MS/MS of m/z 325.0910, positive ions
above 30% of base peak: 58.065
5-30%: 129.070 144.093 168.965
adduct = [M+H]+
formula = C15H21BrN2O
smiles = CC(C)(N)C(=O)NCC1(Cc2cccc(Br)c2)CC1
instrument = Orbitrap ID-X
collision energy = 60% (normalized)
